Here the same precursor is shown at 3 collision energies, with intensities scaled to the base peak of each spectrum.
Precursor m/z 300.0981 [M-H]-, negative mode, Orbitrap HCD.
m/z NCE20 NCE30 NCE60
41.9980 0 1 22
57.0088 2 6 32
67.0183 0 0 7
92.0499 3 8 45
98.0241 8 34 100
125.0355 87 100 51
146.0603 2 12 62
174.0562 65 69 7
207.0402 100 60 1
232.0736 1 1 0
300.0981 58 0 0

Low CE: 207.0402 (C9H7N2O4-) most intense. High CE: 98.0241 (C4H4NO2-) most intense.
FRAGMENTS: 207.0402 C9H7N2O4-, 174.0562 C10H8NO2-, 146.0603 C9H8NO-, 125.0355 C5H5N2O2-, 98.0241 C4H4NO2-, 92.0499 C6H6N-, 57.0088 CHN2O-, 41.9980 CNO-
FORMULA: C15H15N3O4
SMILES: O=C(CCC(=O)Nc1ccccc1)NNC(=O)c1ccco1
NAME: 4-[2-(2-furoyl)hydrazino]-4-oxo-N-phenylbutanamide
